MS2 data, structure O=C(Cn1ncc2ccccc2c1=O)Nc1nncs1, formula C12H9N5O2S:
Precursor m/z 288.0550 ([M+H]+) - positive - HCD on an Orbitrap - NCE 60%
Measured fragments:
{"peak_mz": [95.0489,104.0493,129.0447,130.0287,132.0443,159.0553], "rel": [3.2,15.4,4.0,5.7,63.6,100.0]}
